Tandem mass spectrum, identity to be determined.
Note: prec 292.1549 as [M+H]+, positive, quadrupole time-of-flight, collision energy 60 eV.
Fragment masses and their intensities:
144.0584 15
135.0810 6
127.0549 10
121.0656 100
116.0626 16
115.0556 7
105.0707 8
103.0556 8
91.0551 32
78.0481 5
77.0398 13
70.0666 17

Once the [M+H]+ adduct is accounted for, M = 292.1549 - 1.0073 = 291.1476 Da.
Formula: C16H21NO4, +1.9 ppm, RDBE 7 (one of 17 candidates at 10 ppm).
Main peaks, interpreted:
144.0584 C10H8O+, loss of C6H14NO3
121.0656 C8H9O+, loss of C8H13NO3; methoxybenzyl
116.0626 C9H8+, loss of C7H14NO4
91.0551 C7H7+, loss of C9H15NO4; benzyl/tropylium
70.0666 C4H8N+, loss of C12H14O4; pyrrolinium (proline/pyrrolidine immonium)
Give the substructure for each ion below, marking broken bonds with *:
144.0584 *C(=O)CCCc1ccc(*)cc1
121.0656 *Cc1ccc(OC)cc1
116.0626 *CCCc1ccc(*)cc1
91.0551 *Cc1ccc(*)cc1
Thus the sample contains 1-[4-(4-methoxyphenyl)butanoyl]pyrrolidine-2-carboxylic acid (C16H21NO4), drawn as COc1ccc(CCCC(=O)N2CCCC2C(=O)O)cc1.
